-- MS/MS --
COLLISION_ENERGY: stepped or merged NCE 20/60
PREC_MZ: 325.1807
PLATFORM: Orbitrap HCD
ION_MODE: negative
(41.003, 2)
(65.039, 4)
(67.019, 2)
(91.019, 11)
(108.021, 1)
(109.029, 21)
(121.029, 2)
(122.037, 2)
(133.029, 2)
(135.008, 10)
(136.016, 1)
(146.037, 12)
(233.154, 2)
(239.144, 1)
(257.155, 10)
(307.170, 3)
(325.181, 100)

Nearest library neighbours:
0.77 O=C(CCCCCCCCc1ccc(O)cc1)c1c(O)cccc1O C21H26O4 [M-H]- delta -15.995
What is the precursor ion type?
[M-H]-
Formula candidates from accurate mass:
C21H26O3 (-0.7 ppm), C13H28ClFN4O2 (-1.6 ppm), C15H27N4O2P (+2.5 ppm), C16H26F4O2 (+3.3 ppm), C14H23FN6O2 (+4.1 ppm); 15 CHNOPSFCl formulas within 5 ppm
Anyone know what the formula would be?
C21H26O3
Interpreted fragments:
146.037 C9H6O2-; 135.008 C7H3O3-; 109.029 C6H5O2-; 91.019 C6H3O-; 65.039 C5H5-
State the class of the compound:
Organic oxygen compounds > Organooxygen compounds
NP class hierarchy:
Polyketides > Aromatic polyketides
List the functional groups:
ketone; phenol; benzene ring; long alkyl chain
Structure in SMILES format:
O=C(CCCCCCCCc1ccccc1)c1c(O)cccc1O
Record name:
Malabaricone a
Genus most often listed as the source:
Myristica
